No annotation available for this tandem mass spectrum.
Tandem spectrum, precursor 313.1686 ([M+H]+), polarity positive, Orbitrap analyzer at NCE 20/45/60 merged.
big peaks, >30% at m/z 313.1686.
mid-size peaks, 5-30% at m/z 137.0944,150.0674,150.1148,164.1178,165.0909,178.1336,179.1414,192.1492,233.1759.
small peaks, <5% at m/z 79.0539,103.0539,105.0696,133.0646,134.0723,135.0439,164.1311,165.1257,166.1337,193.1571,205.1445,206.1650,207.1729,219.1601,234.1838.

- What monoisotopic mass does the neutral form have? 312.1620
- Report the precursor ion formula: C14H25N4O2S+
- Which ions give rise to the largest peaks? 192.1492 C11H18N3+; 179.1414 C10H17N3+; 164.1178 C9H14N3+
- Suggest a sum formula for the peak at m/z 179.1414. C10H17N3+
- The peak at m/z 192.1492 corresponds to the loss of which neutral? C3H7NO2S
- MolecularFormula: C14H24N4O2S
- Unsaturation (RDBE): 5
- Key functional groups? aniline nitrogen; sulfonamide; piperazine; pyrimidine
- Identified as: 4-tert-butyl-6-(4-methanesulfonylpiperazin-1-yl)-2-methylpyrimidine
- SMILES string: Cc1nc(N2CCN(S(C)(=O)=O)CC2)cc(C(C)(C)C)n1
